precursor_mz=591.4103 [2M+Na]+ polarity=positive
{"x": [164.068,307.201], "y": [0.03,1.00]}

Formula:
C15H28N2O3
What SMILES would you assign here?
C1OCCN(C(=O)NCCC2CCCO2)C1CC(C)C
Instrument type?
Bruker timsTOF Pro 2
Energy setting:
60 eV
Collision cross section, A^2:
242.0
